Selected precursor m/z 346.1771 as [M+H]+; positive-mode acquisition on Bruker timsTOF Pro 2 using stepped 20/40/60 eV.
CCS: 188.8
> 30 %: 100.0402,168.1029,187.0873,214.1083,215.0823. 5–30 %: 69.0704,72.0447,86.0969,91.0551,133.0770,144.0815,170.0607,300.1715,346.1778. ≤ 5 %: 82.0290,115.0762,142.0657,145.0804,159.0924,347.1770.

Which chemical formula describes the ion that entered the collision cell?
C18H24N3O4+
Assign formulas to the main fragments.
215.0823 C12H11N2O2+; 168.1029 C9H14NO2+; 100.0402 C4H6NO2+
Neutral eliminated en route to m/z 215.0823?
C6H13NO2
What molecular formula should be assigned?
C18H23N3O4
Count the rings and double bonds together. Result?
9
Putative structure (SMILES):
O=C(O)C(NC(=O)CCc1nc(-c2ccc(C)cc2)no1)C(C)(C)C
